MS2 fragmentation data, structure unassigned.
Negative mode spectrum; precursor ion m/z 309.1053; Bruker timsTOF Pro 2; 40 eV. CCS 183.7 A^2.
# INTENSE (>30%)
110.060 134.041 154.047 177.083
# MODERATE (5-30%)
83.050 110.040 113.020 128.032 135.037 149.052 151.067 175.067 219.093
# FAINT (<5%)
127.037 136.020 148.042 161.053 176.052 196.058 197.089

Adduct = [M-H]-
Formula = C15H16F2N2O3
Smiles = O=C(O)C1(C(=O)N2CCN(c3cc(F)ccc3F)CC2)CC1
